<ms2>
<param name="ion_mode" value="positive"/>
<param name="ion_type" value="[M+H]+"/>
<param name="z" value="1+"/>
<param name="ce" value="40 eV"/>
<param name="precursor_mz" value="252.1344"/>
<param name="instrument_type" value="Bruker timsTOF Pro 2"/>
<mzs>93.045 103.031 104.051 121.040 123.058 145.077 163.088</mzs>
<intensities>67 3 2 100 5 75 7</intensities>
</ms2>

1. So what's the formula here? C12H17N3O3
2. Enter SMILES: CC(C)Nc1ncccc1C(=O)NC(C)C(=O)O
